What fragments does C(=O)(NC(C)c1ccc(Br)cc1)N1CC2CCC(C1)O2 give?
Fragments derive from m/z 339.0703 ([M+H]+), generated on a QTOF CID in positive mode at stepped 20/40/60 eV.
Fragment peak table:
- > 30 %: 104.0623 [C8H8+],114.0918 [C6H12NO+],182.9808 [C8H8Br+],96.0810 [C6H10N+],339.0713 [C15H20BrN2O2+],157.0977 [C7H13N2O2+]
- 5–30 %: 140.0711 [C7H10NO2+],103.0543 [C8H7+],78.0467 [C6H6+],139.0873 [C7H11N2O+],79.0543 [C6H7+],77.0390 [C6H5+]
- ≤ 5 %: 81.0576 [C5H7N+],82.0290 [C4H4NO+],94.0657 [C6H8N+],80.0494 [C5H6N+],67.0545 [C5H7+],183.1138 [C9H15N2O2+],68.0503 [C4H6N+]
